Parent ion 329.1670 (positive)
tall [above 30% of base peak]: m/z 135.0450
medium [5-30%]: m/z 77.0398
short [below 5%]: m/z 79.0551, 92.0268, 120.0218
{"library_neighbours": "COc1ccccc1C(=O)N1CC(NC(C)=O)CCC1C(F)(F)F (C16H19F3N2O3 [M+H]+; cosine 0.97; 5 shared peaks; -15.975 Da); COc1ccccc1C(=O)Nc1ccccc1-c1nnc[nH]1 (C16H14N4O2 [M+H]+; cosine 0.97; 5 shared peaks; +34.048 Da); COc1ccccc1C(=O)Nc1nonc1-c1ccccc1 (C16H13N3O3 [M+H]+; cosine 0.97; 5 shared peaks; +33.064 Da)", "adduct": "[M+H]+", "neutral_mass": "328.1587", "candidate_formulas": "C19H21FN2O2 (+3.1 ppm), C13H23F3N2O4 (-3.9 ppm), C9H19F3N8O2 (+4.3 ppm), C14H21F5N2O (+7.1 ppm), C13H26ClFN2O4 (+9.8 ppm); 43 CHNOPSFCl formulas within 10 ppm", "formula": "C19H21FN2O2", "diagnostic_ions": "135.0450 = methylenedioxybenzyl or methoxybenzoyl", "smiles": "COc1ccccc1C(=O)N1CCN(c2cccc(F)c2)CC1C", "name": "4-(3-fluorophenyl)-1-(2-methoxybenzoyl)-2-methylpiperazine", "instrument": "Bruker timsTOF Pro 2", "collision_energy": "40 eV", "ccs": "178.7"}
